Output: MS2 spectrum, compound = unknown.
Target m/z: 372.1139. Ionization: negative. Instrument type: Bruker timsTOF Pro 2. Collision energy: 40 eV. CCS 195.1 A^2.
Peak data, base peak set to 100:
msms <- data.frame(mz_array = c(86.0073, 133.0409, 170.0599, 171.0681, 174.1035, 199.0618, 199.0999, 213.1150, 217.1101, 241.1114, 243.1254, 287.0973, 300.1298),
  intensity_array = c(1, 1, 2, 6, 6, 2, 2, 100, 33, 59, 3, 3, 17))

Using [M-H]-, the arithmetic 372.1139 + 1.0073 gives 373.1212 Da for M.
The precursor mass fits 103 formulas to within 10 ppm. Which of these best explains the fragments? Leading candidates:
C17H25ClNO4P +0.5 ppm, 100%
C17H19N5O3S +0.8 ppm, 100%
C16H21ClFN3O4 +1.9 ppm, 100%
C14H20FN5O4S -2.2 ppm, 100%
C14H17F2N5O5 +3.8 ppm, 100%
Explained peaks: C17H19N5O3S ties C14H17F2N5O5. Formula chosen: C17H19N5O3S (+0.8 ppm, RDBE 11).
Product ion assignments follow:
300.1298 C15H18N5S-, loss of C2O3
217.1101 C11H13N4O-, loss of C6H5NO2S
213.1150 C12H13N4-, loss of C5H5NO3S
174.1035 C10H12N3-, loss of C7H6N2O3S
171.0681 C9H7N4-, loss of C8H11NO3S
Bond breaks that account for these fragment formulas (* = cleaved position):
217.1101 *NC(=O)c1cc(C)nc2c1cnn2C(C)C
174.1035 *c1cc(C)nc2c1cnn2C(C)C
The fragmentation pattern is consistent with Cc1cc(C(=O)NCCc2nc(C(=O)O)cs2)c2cnn(C(C)C)c2n1, formula C17H19N5O3S.
